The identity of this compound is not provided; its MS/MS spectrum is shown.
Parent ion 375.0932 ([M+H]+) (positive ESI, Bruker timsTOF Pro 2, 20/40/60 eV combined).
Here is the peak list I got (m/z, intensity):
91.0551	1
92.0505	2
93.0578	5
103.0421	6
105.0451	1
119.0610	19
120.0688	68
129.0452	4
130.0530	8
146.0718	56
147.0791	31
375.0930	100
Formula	C17H15FN4O3S
Smiles	Cc1cc2cn[nH]c2cc1NS(=O)(=O)c1cc2c(cc1F)NC(=O)CC2
